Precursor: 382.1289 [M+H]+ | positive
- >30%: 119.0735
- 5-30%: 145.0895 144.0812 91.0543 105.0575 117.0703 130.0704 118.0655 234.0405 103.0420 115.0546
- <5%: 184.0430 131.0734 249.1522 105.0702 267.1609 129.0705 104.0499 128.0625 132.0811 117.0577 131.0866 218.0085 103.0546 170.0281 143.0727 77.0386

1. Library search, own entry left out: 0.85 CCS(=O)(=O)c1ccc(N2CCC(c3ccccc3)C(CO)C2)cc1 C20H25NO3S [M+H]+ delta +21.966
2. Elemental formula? C19H21F2NO3S
3. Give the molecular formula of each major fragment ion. 234.0405 C9H10F2NO2S+; 144.0812 C10H10N+; 119.0735 C8H9N+; 118.0655 C8H8N+; 117.0703 C9H9+; 105.0575 C7H7N+; 103.0420 C7H5N+; 91.0543 C7H7+
4. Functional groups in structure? sulfone; alcohol; aniline nitrogen; benzene ring; piperidine
5. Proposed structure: O=S(=O)(c1ccc(N2CCC(c3ccccc3)C(CO)C2)cc1)C(F)F
6. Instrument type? Bruker timsTOF Pro 2
7. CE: 60 eV
8. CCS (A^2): 192.2
